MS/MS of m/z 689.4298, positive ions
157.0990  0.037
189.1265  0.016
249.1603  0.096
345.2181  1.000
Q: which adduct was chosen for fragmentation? [2M+H]+
Proposed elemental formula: C20H28N2O3
Write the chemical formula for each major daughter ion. 345.2181 C20H29N2O3+, 249.1603 C14H21N2O2+, 157.0990 C7H13N2O2+
Annotation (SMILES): O=C(NC1C=CC(CO)C1)NC(CC1CCOCC1)c1ccccc1
Instrument: Bruker timsTOF Pro 2
CE: 20 eV
Collision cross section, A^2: 272.8
